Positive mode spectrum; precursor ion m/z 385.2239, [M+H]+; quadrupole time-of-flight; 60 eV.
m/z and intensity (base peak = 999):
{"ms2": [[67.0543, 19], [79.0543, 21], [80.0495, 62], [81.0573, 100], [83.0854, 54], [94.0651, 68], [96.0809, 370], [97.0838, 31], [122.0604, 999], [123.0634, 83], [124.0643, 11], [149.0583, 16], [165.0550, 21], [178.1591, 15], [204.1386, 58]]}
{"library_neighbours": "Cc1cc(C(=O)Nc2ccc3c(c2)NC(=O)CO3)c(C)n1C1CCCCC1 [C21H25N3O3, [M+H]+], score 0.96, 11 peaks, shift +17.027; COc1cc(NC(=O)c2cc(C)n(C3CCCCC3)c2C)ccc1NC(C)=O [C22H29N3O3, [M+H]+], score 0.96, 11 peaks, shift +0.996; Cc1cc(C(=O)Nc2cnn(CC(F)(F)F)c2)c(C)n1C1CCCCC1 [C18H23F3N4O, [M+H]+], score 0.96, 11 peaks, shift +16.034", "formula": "C21H28N4O3", "fragments": "122.0604 C7H8NO+; 96.0809 C6H10N+; 94.0651 C6H8N+", "groups": "amide; methoxy; urea; benzene ring", "smiles": "COc1ccc(NC(=O)c2cc(C)n(C3CCCCC3)c2C)cc1NC(N)=O"}
